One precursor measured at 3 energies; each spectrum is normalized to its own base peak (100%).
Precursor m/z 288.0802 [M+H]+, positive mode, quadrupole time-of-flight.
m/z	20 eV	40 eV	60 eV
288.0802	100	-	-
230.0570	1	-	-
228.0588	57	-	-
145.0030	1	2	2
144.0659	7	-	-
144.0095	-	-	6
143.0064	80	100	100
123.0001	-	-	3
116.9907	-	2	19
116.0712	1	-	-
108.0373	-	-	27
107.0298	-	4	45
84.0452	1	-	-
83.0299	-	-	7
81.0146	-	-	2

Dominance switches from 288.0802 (C13H16ClFNO3+) to 143.0064 (C7H5ClF+) across the collision energy range.
Question: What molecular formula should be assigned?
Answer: C13H15ClFNO3
Question: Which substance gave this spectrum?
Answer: methyl 4-[(3-chloro-2-fluorophenyl)methyl]morpholine-2-carboxylate
Question: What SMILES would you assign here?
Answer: COC(=O)C1CN(Cc2cccc(Cl)c2F)CCO1
